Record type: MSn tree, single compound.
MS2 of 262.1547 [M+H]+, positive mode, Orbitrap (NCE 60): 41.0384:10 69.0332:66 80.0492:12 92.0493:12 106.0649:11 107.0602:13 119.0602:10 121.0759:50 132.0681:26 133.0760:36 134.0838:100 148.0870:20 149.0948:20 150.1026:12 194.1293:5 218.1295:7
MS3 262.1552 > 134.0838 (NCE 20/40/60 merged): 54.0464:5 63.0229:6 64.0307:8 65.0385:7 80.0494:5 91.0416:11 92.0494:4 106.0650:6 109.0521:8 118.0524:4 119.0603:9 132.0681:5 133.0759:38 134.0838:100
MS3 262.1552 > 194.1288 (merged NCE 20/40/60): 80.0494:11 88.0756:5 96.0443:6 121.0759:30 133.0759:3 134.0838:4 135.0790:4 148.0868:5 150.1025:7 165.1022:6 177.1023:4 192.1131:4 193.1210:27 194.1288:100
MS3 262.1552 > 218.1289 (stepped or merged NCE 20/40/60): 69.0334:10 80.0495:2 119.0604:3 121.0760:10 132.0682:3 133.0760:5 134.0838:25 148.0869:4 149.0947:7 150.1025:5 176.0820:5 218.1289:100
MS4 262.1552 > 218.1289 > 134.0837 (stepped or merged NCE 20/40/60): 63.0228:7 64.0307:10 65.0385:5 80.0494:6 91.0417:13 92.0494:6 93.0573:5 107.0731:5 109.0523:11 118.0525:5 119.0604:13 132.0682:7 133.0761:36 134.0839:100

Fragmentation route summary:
C14H20N3O2+ -(C6H10NO2)-> C8H10N2+
C14H20N3O2+ -(C4H4O)-> C10H16N3O+
C14H20N3O2+ -(C2H4O)-> C12H16N3O+ -(C4H6NO)-> C8H10N2+
Formula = C14H19N3O2
Smiles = O=C(NCc1ccnc(N2CCOCC2)c1)C1CC1
